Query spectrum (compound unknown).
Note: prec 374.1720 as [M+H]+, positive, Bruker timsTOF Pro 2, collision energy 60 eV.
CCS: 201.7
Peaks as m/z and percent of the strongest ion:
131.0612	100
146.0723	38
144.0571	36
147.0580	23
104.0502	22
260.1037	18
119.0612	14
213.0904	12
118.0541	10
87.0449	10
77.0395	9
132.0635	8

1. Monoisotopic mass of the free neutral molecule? 373.1638
2. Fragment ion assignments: 147.0580 C8H7N2O+; 146.0723 C8H8N3+; 144.0571 C8H6N3+; 131.0612 C8H7N2+; 104.0502 C7H6N+
3. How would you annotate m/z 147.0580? C8H7N2O+
4. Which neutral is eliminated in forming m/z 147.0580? C11H17NO4
5. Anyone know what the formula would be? C19H23N3O5
6. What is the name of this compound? 3-(4-{5-[3-(propan-2-yloxy)oxolan-3-yl]-1,2,4-oxadiazol-3-yl}phenyl)-1,3-oxazinan-2-one
7. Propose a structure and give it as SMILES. CC(C)OC1(c2nc(-c3ccc(N4CCCOC4=O)cc3)no2)CCOC1
